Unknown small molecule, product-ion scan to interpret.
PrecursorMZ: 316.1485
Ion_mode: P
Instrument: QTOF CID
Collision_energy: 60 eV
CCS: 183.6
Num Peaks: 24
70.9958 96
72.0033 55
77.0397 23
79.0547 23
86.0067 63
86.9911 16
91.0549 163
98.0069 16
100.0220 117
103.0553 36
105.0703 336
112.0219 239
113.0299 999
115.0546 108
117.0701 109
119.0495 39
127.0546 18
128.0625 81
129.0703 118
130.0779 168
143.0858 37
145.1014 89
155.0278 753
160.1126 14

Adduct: [M+H]+. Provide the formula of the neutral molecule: C17H21N3OS. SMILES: Cc1ncc(CNC(=O)N2CCC(c3ccccc3C)C2)s1.
